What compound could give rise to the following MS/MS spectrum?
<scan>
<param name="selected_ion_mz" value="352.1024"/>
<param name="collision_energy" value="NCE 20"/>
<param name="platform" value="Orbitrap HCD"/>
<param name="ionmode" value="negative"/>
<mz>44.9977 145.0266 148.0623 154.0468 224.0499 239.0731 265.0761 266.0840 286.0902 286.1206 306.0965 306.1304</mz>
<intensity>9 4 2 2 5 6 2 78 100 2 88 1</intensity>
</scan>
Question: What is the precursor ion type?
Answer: [M+HCOO]-
Question: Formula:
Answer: C14H12F3N5
Question: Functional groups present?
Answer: benzene ring; pyrazole; pyrimidine; aryl fluoride
Question: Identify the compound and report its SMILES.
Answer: c1(F)ccc(CCNc2ncnc3c2cnn3C)c(F)c1F
Question: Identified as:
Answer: 1-methyl-N-[2-(2,3,4-trifluorophenyl)ethyl]-1H-pyrazolo[3,4-d]pyrimidin-4-amine
